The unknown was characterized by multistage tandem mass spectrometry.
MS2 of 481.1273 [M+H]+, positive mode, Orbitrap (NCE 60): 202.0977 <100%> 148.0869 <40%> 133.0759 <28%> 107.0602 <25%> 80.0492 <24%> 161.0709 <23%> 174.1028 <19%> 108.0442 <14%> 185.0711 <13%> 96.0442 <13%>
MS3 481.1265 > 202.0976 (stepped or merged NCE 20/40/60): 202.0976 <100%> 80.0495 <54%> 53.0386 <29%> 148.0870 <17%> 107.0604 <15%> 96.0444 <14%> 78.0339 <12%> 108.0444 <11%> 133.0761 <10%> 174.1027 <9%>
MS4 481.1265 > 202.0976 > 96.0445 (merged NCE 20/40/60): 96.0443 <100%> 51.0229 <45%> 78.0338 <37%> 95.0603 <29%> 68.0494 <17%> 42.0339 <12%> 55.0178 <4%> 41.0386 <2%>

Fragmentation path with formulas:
C22H24ClF2N4O2S+ -(C11H12ClF2NOS)-> C11H12N3O+ -(C6H6N2)-> C5H6NO+
Formula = C22H23ClF2N4O2S
Class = Pyrazolylpyridines
Smiles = Cc1nn(-c2ncccc2CO)cc1CN1CCC2(CC1)OCC(F)(F)c1cc(Cl)sc12
